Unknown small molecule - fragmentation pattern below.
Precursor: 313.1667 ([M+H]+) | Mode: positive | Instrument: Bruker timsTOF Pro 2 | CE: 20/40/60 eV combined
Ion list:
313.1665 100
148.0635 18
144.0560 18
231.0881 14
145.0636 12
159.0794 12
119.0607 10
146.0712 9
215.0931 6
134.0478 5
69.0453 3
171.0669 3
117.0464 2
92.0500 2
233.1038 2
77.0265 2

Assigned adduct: [M+H]+. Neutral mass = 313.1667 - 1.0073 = 312.1594 Da.
Formula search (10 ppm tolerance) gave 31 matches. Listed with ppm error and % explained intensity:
C8H22FN8O2P +2.2 ppm, 72%
C17H20N4O2 +2.6 ppm, 88%
C10H17FN10O +7.5 ppm, 82%
C12H18F2N8 -9.1 ppm, 55%
Since C17H20N4O2 explains more fragment intensity than any rival, it was chosen (+2.6 ppm, RDBE 10).
Given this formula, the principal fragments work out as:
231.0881 C11H11N4O2+, loss of C6H10
215.0931 C11H11N4O+, loss of C6H10O
148.0635 C8H8N2O+, loss of C9H13N2O
146.0712 C8H8N3+, loss of C9H13NO2
144.0560 C8H6N3+, loss of C9H15NO2
134.0478 C7H6N2O+, loss of C10H15N2O
119.0607 C7H7N2+, loss of C10H14N2O2
Rough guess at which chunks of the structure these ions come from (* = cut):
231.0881 *OCCN(*)C(=O)c1cc(-n2ccnc2)ccn1
215.0931 *CCN(*)C(=O)c1cc(-n2ccnc2)ccn1
146.0712 *c1cc(-n2ccnc2)ccn1
144.0560 *c1cc(-n2ccnc2)ccn1
Final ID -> CC1(C2CC2)COCCN1C(=O)c1cc(-n2ccnc2)ccn1 | C17H20N4O2
